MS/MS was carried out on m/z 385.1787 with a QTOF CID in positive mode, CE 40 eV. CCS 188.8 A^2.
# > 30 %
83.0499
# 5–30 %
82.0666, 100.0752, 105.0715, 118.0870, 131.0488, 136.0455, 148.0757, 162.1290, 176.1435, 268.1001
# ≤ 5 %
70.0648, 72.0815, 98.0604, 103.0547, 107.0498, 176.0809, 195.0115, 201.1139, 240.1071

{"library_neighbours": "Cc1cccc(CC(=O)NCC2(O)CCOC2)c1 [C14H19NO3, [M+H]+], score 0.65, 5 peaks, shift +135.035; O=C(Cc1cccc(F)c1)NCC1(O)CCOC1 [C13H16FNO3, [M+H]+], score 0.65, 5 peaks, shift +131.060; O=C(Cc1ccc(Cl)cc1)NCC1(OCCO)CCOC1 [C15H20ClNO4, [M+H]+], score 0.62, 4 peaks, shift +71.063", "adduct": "[M+H]+", "candidate_formulas": "C21H33ClS2 (+0.5 ppm), C18H28N2O5S (-1.2 ppm), C13H23F3N6O4 (-4.9 ppm); 91 CHNOPSFCl formulas within 10 ppm", "formula": "C18H28N2O5S", "groups": "amide, alcohol, sulfonamide, benzene ring", "smiles": "CCN(CC)S(=O)(=O)c1ccc(CCC(=O)NCC2(O)CCOC2)cc1", "name": "3-[4-(diethylsulfamoyl)phenyl]-N-[(3-hydroxyoxolan-3-yl)methyl]propanamide"}
